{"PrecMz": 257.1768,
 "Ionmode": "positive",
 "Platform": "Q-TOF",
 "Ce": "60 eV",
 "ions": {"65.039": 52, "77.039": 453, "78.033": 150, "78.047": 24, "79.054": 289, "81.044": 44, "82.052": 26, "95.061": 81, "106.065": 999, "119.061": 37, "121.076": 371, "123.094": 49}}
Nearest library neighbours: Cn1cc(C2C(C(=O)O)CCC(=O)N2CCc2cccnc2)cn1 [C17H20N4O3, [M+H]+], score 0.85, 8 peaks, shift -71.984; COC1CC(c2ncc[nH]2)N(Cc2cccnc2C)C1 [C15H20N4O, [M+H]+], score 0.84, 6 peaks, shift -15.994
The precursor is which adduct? [M+H]+
Anyone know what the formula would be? C15H20N4
Can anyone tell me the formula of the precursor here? C15H21N4+
Substructures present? secondary amine, pyridine, imidazole
Top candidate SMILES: c1ccc(CNCC2CCc3nccn3C2)c(C)n1
